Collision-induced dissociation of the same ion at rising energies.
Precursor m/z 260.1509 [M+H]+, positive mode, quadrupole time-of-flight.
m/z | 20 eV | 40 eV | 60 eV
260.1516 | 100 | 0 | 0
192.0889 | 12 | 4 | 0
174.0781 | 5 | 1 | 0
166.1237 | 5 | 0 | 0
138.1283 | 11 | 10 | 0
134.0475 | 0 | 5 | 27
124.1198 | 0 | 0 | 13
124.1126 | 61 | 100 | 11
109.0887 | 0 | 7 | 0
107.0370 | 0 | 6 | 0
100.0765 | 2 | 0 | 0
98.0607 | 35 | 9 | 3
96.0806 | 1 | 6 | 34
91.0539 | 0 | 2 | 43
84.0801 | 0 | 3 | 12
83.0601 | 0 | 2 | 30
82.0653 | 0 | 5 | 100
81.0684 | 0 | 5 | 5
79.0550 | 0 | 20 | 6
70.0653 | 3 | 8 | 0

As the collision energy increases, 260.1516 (C13H18N5O+) gives way to 82.0653 (C5H8N+) as the dominant ion.
Q: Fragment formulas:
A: 192.0889 C8H10N5O+; 138.1283 C9H16N+; 124.1126 C8H14N+; 98.0607 C5H8NO+; 96.0806 C6H10N+; 91.0539 C7H7+; 84.0801 C5H10N+; 82.0653 C5H8N+
Q: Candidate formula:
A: C13H17N5O
Q: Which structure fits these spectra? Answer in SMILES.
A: N#Cc1ncn(CC(=O)N(C2CCCC2)C2CC2)n1
